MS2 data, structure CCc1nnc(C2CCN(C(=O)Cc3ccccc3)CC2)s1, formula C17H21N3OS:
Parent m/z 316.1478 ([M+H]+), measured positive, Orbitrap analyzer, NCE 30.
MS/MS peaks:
SMALL | 109.0757 121.0646 181.0793
MEDIUM | 91.0538 150.0912 298.1380 316.1484
LARGE | 198.1059
